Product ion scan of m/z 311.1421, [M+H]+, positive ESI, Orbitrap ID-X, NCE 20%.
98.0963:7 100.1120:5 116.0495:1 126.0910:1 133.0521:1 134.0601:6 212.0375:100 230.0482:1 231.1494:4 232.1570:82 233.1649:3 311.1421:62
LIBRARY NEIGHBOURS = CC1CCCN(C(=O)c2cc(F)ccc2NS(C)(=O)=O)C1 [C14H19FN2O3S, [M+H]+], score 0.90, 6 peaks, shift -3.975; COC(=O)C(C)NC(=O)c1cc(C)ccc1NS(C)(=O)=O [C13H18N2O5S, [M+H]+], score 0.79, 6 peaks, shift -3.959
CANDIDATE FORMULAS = C13H24F2N2S2 (-0.2 ppm), C15H22N2O3S (-0.9 ppm), C12H20F2N2O5 (+2.6 ppm), C12H23FN2O4S (-4.6 ppm); 19 CHNOPSFCl formulas within 5 ppm
FORMULA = C15H22N2O3S
FRAGMENTS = 232.1570 C14H20N2O+; 212.0375 C9H10NO3S+; 98.0963 C6H12N+
SMILES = CC1CCN(C(=O)c2ccccc2N(C)S(C)(=O)=O)CC1
